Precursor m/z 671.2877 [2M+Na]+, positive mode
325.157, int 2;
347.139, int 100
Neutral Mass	324.1485
Formula	C16H21FN2O4
Instrument	Bruker timsTOF Pro 2
Collision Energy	20 eV
Ccs	246.8
